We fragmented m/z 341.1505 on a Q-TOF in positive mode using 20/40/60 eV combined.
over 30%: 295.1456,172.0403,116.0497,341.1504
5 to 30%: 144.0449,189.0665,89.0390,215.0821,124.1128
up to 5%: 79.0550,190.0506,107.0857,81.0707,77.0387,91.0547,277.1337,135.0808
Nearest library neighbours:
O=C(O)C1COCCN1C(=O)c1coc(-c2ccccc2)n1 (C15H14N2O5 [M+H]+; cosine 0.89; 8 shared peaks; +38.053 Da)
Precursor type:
[M+H]+
Q: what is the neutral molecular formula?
C19H20N2O4
Which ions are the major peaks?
295.1456 C18H19N2O2+; 215.0821 C12H11N2O2+; 189.0665 C10H9N2O2+; 172.0403 C10H6NO2+; 144.0449 C9H6NO+; 124.1128 C8H14N+; 116.0497 C8H6N+; 79.0550 C6H7+
Putative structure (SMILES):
O=C(O)C1CC2CCCCC2N1C(=O)c1coc(-c2ccccc2)n1
